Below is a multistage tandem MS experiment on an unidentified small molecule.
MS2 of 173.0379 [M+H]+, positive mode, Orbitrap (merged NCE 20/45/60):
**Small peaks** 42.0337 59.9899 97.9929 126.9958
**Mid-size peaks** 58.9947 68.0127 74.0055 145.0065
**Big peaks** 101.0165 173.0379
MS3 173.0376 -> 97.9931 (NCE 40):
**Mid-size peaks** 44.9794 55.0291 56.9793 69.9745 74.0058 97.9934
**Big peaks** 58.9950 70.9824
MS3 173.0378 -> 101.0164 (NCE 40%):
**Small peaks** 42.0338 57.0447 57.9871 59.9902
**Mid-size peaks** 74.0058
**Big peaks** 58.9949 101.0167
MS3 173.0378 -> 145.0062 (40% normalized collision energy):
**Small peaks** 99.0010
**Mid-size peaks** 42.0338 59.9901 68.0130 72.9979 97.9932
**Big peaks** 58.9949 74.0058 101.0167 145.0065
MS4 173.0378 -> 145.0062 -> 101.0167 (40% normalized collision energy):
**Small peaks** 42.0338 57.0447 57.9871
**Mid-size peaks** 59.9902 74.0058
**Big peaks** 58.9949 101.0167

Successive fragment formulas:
C6H9N2O2S+ -(C3H7O2)-> C3H2N2S+
C6H9N2O2S+ -(C3H4O2)-> C3H5N2S+
C6H9N2O2S+ -(C2H4)-> C4H5N2O2S+ -(CO2)-> C3H5N2S+
FORMULA	C6H8N2O2S
SMILES	c1(C(=O)O)cnc(NCC)s1
